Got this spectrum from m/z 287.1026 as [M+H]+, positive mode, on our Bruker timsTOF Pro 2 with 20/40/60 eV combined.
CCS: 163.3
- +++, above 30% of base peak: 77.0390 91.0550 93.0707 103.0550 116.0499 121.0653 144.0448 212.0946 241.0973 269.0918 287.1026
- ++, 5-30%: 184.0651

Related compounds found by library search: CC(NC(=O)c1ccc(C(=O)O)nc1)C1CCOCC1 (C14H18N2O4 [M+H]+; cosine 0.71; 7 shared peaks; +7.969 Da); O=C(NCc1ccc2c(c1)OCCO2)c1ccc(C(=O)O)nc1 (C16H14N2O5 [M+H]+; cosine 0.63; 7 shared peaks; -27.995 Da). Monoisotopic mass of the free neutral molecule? 286.0954. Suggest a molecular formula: C15H14N2O4. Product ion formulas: 269.0918 C15H13N2O3+, 241.0973 C14H13N2O2+, 212.0946 C13H12N2O+, 144.0448 C9H6NO+, 121.0653 C8H9O+, 103.0550 C8H7+, 91.0550 C7H7+, 77.0390 C6H5+. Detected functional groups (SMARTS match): carboxylic acid; amide; pyridine; pyrrolidine; furan. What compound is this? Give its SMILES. O=C(O)c1ccc(C(=O)N2CCCC2c2ccco2)cn1.
